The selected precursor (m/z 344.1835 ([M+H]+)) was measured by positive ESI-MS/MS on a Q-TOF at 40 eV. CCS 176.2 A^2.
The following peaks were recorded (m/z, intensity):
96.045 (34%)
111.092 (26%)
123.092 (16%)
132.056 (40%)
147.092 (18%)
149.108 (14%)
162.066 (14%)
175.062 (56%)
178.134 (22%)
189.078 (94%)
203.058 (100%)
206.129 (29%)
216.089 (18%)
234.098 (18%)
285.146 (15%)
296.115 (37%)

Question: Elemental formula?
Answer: C16H21N7O2
Question: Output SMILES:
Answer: Cc1nn(C)c(C)c1C1C(Nc2cncc(C(N)=O)n2)CC(=O)N1C
